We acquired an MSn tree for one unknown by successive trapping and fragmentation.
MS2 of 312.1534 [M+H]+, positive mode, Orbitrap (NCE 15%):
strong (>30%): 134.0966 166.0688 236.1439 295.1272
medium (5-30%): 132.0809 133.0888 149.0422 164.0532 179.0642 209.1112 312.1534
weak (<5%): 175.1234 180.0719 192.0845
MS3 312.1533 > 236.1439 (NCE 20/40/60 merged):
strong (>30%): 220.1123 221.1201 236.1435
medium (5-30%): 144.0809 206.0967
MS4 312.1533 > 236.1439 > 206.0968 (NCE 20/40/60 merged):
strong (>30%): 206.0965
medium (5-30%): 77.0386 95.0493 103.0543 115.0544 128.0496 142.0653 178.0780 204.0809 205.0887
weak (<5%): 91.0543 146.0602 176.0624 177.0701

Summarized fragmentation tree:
C18H22N3S+ -(CH4N2S)-> C17H18N+ -(C2H6)-> C15H12N+
- Which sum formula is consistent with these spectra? C18H21N3S
- Chemical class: Benzene and substituted derivatives / Xylenes
- Putative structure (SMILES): CCC1(c2ccccc2)NC(=S)N(c2ccc(C)c(C)c2)N1
- Name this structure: 2-(3,4-dimethylphenyl)-5-ethyl-5-phenyl-1,2,4-triazolidine-3-thione
